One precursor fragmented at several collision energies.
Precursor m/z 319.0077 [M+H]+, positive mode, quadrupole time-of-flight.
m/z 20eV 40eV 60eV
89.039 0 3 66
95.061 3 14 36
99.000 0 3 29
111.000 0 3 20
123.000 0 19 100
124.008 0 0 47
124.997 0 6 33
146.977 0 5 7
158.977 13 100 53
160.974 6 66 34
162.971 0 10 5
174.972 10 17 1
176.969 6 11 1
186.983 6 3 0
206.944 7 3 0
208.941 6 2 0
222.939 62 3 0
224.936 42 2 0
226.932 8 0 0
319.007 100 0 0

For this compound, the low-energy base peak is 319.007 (C12H13Cl2N2O2S+) and the high-energy base peak is 123.000 (C7H4Cl+).
fragments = 222.939 C7H5Cl2O2S+; 158.977 C7H5Cl2+; 124.008 C7H5Cl+; 123.000 C7H4Cl+; 111.000 C6H4Cl+; 95.061 C5H7N2+; 89.039 C7H5+
formula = C12H12Cl2N2O2S
smiles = CCc1nccn1S(=O)(=O)c1ccc(Cl)c(C)c1Cl
name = 1-(2,4-dichloro-3-methylbenzenesulfonyl)-2-ethyl-1H-imidazole
